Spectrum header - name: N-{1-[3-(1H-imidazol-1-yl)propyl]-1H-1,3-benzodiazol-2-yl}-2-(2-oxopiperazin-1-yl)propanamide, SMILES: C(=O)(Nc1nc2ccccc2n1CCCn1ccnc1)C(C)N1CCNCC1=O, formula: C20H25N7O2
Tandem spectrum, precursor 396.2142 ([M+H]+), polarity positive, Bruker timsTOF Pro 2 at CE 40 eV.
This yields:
70.0653:2[C4H8N+] 99.0919:100[C5H11N2+] 125.0717:3[C6H9N2O+] 127.0872:45[C6H11N2O+] 155.0823:28[C7H11N2O2+] 174.1032:57[C10H12N3+] 225.1137:8[C13H13N4+] 242.1400:4[C13H16N5+]
